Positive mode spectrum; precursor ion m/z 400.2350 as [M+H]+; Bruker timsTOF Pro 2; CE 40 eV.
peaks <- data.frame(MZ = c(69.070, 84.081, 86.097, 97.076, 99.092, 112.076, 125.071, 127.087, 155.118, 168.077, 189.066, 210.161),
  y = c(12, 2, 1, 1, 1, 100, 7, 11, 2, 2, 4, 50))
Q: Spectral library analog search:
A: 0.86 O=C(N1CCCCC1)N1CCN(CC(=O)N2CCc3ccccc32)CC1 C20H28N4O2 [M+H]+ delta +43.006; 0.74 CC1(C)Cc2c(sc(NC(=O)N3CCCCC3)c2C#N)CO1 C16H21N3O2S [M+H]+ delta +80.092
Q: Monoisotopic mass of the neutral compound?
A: 399.2270
Q: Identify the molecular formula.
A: C21H29N5O3
Q: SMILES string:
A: COc1cc(-c2noc(CN3CCN(C(=O)N4CCCCC4)CC3)n2)ccc1C
